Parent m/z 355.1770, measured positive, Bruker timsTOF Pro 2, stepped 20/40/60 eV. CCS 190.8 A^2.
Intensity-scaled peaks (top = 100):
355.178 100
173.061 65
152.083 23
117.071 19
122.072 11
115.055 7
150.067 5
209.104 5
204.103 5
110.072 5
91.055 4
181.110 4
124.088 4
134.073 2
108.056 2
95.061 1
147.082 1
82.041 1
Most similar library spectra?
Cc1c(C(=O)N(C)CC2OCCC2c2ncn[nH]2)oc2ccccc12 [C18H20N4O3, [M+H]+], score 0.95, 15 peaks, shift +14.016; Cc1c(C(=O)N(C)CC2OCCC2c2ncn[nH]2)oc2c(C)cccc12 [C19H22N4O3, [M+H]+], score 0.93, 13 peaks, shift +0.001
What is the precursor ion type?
[M+H]+
What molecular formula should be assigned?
C19H22N4O3
Note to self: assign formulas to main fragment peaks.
173.061 C11H9O2+; 152.083 C7H10N3O+; 122.072 C6H8N3+; 117.071 C9H9+; 115.055 C9H7+
Suggested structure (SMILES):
Cc1cc2cc(C(=O)N(C)CC3OCCC3c3ncn[nH]3)oc2cc1C
